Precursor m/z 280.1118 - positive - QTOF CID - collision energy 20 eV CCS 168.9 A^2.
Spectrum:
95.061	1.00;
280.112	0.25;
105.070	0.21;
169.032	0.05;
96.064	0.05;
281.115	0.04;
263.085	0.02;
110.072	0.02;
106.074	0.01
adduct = [M+H]+
formula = C13H17N3O2S
smiles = CCc1ccccc1S(=O)(=O)NCCc1cn[nH]c1
name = 2-ethyl-N-[2-(1H-pyrazol-4-yl)ethyl]benzene-1-sulfonamide
